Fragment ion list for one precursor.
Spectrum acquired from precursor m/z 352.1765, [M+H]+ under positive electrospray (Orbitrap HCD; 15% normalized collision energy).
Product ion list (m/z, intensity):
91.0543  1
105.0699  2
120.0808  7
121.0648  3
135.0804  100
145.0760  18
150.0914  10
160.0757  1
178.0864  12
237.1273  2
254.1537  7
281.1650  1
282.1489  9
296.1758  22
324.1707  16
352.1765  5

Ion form [M+H]+; neutral M computed as 352.1765 - 1.0073 = 351.1692.
There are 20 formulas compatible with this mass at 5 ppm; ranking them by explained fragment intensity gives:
C19H21N5O2 -0.9 ppm, 100%
C10H23FN9O2P -1.2 ppm, 91%
C11H23ClFN9O -1.7 ppm, 91%
C16H22FN5O3 -4.1 ppm, 82%
C11H25N7O4S +1.0 ppm, 80%
Record: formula C19H21N5O2; mass accuracy -0.9 ppm; RDBE 12; chosen by fragment support.
Main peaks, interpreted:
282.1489 C18H20NO2+, loss of CH2N4
254.1537 C17H20NO+, loss of C2H2N4O
178.0864 C10H12NO2+, loss of C9H10N4
150.0914 C9H12NO+, loss of C10H10N4O
135.0804 C9H11O+, loss of C10H11N5O
120.0808 C8H10N+, loss of C11H12N4O2
This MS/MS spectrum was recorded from c1cccc(CC(C(=O)NCCc2ccc(OC)cc2)n2cnnn2)c1, which has the formula C19H21N5O2.
